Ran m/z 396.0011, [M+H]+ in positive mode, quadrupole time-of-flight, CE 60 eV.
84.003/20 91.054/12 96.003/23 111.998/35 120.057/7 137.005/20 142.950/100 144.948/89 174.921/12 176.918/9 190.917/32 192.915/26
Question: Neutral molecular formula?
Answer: C15H14BrN3O3S
Question: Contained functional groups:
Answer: benzene ring; aryl bromide
Question: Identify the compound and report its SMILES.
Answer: c1cc2c(cc1C)nnn2S(=O)(=O)c1cc(Br)ccc1OCC
